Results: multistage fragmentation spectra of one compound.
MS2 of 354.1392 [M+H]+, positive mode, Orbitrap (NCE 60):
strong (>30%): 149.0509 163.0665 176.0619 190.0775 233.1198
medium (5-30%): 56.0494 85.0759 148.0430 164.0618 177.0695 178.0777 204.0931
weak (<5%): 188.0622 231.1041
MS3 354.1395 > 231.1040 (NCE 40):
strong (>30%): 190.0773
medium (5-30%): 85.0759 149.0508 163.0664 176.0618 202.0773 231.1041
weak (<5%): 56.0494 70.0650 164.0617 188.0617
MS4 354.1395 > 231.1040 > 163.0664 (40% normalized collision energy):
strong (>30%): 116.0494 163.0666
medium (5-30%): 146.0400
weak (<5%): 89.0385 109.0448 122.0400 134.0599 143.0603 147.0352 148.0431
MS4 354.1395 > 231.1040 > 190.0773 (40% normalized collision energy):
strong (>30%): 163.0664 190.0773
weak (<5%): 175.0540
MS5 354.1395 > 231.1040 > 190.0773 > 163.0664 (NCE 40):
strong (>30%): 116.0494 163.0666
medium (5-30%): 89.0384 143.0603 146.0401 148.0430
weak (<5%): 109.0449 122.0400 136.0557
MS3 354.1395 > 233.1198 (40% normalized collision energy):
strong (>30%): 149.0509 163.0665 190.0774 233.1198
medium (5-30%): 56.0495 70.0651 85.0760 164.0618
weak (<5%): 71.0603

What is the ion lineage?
C15H21FN5O2S+ -(C3H9NO2S)-> C12H12FN4+ -(C2H3N)-> C10H9FN3+ -(CHN)-> C9H8FN2+
C15H21FN5O2S+ -(C3H7NO2S)-> C12H14FN4+
FORMULA	C15H20FN5O2S
SMILES	CC(C)NS(=O)(=O)N1CCN(c2ncnc3c(F)cccc23)CC1
